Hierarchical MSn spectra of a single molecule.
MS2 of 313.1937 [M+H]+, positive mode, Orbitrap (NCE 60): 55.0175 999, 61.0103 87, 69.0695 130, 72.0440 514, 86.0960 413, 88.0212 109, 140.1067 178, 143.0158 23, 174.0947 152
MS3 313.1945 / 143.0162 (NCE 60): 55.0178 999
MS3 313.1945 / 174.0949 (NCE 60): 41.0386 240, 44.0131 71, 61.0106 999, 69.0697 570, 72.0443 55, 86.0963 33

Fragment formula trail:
C16H29N2O2S+, minus C10H22N2 gives C6H7O2S+
C16H29N2O2S+, minus C8H13NO gives C8H16NOS+
Question: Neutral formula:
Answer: C16H28N2O2S
Question: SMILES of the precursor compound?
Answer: C1CCC(NC(=O)CCSCCC(=O)NC2CCCC2)C1
